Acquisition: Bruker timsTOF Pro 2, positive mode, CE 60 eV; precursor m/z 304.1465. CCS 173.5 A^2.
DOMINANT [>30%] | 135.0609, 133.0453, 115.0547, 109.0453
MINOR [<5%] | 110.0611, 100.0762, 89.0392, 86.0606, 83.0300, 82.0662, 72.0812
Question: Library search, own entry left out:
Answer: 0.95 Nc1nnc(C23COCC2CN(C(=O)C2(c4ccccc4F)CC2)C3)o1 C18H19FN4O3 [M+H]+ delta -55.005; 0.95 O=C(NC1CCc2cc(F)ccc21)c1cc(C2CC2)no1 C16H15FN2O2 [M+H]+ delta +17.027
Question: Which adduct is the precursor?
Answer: [M+H]+
Question: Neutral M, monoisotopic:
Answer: 303.1383
Question: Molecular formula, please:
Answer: C16H18FN3O2
Question: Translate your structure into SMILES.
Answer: CCc1onc(C)c1NC(=O)NC1CCc2cc(F)ccc21
